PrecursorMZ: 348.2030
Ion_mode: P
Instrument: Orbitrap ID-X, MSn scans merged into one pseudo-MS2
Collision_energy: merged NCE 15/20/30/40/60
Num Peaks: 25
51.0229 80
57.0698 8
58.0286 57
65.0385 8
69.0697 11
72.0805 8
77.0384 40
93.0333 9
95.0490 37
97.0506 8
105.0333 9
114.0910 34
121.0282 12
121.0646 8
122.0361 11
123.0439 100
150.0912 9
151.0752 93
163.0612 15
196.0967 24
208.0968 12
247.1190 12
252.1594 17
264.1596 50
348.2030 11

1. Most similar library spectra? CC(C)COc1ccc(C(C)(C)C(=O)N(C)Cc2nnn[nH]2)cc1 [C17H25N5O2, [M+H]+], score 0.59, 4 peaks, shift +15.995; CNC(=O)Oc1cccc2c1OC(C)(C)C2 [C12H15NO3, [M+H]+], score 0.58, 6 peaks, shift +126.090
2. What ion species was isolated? [M+H]+
3. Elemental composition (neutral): C17H25N5O3
4. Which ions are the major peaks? 264.1596 C15H22NO3+, 151.0752 C9H11O2+, 95.0490 C6H7O+, 77.0384 C6H5+, 58.0286 C2H4NO+
5. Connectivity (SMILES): CCOc1cc(CNc2ncn[nH]2)ccc1OCC(=O)NC(C)(C)C
